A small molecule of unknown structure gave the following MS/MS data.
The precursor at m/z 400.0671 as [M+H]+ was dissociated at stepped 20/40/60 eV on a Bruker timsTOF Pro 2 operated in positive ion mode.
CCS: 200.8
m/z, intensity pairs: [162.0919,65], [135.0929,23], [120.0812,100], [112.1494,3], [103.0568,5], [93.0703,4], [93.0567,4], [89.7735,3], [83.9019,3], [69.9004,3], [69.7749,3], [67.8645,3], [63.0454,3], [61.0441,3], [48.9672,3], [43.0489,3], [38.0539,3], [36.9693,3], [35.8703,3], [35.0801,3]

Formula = C19H18BrN3O2
Smiles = c1(C(C)NC(=O)c2cc3cc(Br)ccc3[nH]2)cccc(NC(C)=O)c1
Name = 5-bromo-N-[1-(3-acetamidophenyl)ethyl]-1H-indole-2-carboxamide
